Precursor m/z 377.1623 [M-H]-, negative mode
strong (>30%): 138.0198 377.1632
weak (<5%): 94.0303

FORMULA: C21H22N4O3
FRAGMENTS: 94.0303 C5H4NO-
SMILES: O=C(NC1CC(Cn2cccn2)CC1O)c1ccncc1Oc1ccccc1
NAME: rac-N-[(1R,2R)-2-hydroxy-4-[(1H-pyrazol-1-yl)methyl]cyclopentyl]-3-phenoxypyridine-4-carboxamide
INSTRUMENT: Bruker timsTOF Pro 2
COLLISION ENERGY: 20 eV
CCS: 191.8
